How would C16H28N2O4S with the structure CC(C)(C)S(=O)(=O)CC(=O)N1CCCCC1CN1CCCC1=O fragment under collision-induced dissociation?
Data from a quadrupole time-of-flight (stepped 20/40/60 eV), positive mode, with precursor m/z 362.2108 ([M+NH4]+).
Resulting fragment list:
MAJOR:
345.1825 [C16H29N2O4S+] 140.1088 [C8H14NO+]
MODERATE:
301.1346 [C14H23NO4S+] 232.1020 [C10H18NO3S+] 227.1614 200.1419
Collision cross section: 265.4
